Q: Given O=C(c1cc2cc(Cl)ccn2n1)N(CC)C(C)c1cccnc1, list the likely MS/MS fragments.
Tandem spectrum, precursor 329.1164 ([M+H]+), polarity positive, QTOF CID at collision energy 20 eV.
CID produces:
329.1175 13 C17H18ClN4O+
224.0592 100 C10H11ClN3O+
206.0492 4 C10H9ClN3+
179.0017 31 C8H4ClN2O+
106.0661 60 C7H8N+
